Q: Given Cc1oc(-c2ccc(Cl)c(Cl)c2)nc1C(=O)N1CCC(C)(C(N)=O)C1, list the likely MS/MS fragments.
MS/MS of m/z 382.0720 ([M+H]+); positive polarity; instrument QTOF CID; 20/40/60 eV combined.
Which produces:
above 30% of base peak at m/z 183.9720, 253.9775, 337.0508, 382.0724.
5-30% at m/z 156.9613, 211.9670, 225.9828, 271.9883.
CCS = 188.2
